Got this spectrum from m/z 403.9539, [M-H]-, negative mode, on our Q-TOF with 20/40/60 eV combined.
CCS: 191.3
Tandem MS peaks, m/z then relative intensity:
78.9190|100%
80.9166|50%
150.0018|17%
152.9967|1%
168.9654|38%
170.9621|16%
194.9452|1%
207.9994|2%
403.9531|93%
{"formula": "C16H12BrN3OS2", "smiles": "c1cc(NC(=O)Cc2ccc(Br)cc2)ccc1Sc1nncs1"}
